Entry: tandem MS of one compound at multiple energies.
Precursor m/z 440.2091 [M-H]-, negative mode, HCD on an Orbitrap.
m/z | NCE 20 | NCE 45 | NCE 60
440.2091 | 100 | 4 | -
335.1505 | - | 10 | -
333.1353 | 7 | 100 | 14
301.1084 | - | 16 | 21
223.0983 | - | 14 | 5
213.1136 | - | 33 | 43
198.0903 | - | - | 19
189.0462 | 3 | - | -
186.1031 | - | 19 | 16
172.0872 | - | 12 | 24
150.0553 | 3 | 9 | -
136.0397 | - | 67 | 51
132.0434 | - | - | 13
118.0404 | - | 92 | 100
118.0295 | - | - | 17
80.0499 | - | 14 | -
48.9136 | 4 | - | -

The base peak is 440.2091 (C26H26N5O2-) when the collision energy is low and 118.0404 (C6H4N3-) when it is high.
Top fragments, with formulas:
335.1505 C19H19N4O2-, 333.1353 C19H17N4O2-, 301.1084 C18H13N4O-, 223.0983 C13H11N4-, 213.1136 C12H13N4-, 198.0903 C11H10N4-, 186.1031 C11H12N3-, 172.0872 C10H10N3-
Formula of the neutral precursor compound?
C26H27N5O2
What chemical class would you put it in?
Piperidines
Putative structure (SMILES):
COc1ccccc1C(=O)N1CCCC2(C1)Nc1cccnc1N=C2NCc1ccccc1
Compound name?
[(2S)-3-benzyliminospiro[1,4-dihydropyrido[2,3-b]pyrazine-2,3'-piperidine]-1'-yl]-(2-methoxyphenyl)methanone
